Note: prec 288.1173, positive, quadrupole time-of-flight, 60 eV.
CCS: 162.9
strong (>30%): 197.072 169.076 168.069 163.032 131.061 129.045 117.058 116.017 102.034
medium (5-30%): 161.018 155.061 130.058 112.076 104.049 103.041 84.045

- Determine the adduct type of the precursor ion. [M+H]+
- Elemental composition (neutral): C15H17N3OS
- Hydrogen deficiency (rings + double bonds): 9
- What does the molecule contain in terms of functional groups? lactam; thioether; benzene ring
- Which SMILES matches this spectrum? CC(C)N1CCC(Sc2nncc3ccccc23)C1=O
- What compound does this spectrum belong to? 3-(phthalazin-1-ylsulfanyl)-1-(propan-2-yl)pyrrolidin-2-one
